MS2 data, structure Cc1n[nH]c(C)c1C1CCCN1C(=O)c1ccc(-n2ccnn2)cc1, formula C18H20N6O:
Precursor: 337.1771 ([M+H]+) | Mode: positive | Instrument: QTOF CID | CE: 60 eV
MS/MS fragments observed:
[116.0499 999] C8H6N+;[89.0393 686] C7H5+;[144.0448 483] C9H6NO+;[104.0262 347];[75.0235 205] C6H3+;[133.0765 96] C8H9N2+;[76.0311 94] C6H4+;[109.0768 62] C6H9N2+;[93.0577 45] C6H7N+;[94.0658 36] C6H8N+;[92.0500 35] C6H6N+;[77.0385 29] C6H5+;[74.0157 29] C6H2+;[147.0926 27] C9H11N2+;[97.0768 23] C5H9N2+;[121.0765 22] C7H9N2+
CCS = 186.2
